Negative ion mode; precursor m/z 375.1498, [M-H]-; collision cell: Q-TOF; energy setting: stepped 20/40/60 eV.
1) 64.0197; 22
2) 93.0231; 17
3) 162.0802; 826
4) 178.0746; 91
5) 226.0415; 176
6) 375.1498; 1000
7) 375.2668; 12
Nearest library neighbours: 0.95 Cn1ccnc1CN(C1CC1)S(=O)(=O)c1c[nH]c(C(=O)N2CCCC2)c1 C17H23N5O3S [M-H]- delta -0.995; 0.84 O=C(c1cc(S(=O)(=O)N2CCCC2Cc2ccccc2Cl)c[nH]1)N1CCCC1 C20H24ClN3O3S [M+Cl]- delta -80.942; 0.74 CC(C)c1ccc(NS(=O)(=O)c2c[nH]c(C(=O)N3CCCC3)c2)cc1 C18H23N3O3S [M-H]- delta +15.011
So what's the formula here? C18H24N4O3S
Main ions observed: 162.0802 C9H10N2O-
Which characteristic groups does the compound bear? amide; sulfonamide; pyridine; pyrrolidine
2D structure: CC(C)N(Cc1ccccn1)S(=O)(=O)c1c[nH]c(C(=O)N2CCCC2)c1
